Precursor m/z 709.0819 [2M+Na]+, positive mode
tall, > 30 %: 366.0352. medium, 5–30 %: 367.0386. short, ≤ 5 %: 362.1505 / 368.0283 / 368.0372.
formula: C16H13N3O2S2
instrument: Bruker timsTOF Pro 2
collision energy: 20 eV
ccs: 254.9
